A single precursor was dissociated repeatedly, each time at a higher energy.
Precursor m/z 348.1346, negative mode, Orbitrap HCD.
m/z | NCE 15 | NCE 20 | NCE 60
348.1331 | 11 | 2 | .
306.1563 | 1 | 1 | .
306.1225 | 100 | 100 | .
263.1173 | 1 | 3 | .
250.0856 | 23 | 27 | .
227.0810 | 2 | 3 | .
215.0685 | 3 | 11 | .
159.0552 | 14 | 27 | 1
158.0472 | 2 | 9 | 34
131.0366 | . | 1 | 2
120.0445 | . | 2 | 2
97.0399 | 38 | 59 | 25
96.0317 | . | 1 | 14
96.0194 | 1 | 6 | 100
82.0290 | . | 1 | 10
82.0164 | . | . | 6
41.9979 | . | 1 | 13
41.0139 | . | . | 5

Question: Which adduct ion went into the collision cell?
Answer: [M-H]-
Question: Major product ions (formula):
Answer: 306.1225 C18H16N3O2-; 250.0856 C16H12NO2-; 215.0685 C11H9N3O2-; 159.0552 C9H7N2O-; 158.0472 C9H6N2O-; 97.0399 C4H5N2O-; 96.0317 C4H4N2O-; 82.0290 C4H4NO-
Question: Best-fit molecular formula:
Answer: C20H19N3O3
Question: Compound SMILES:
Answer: c1cccc(CC(NC(=O)c2ccccc2)C(=O)Nc2cc(C)on2)c1
